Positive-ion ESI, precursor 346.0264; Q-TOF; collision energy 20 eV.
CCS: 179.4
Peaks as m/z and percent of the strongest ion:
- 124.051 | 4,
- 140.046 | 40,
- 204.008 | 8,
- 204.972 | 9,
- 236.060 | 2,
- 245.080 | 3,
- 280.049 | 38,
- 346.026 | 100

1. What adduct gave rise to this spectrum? [M+H]+
2. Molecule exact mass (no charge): 345.0186
3. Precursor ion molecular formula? C12H13ClN3O5S+
4. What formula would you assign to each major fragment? 204.972 C7H6ClO3S+, 204.008 C5H6N3O4S+, 140.046 C5H6N3O2+
5. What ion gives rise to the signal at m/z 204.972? C7H6ClO3S+
6. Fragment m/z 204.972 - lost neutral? C5H7N3O2
7. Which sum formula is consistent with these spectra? C12H12ClN3O5S
8. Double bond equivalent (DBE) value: 8
9. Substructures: carboxylic acid; methoxy; sulfonamide; benzene ring; pyrazole; aryl chloride
10. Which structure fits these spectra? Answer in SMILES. COc1ccc(S(=O)(=O)Nc2cc(C(=O)O)n(C)n2)cc1Cl
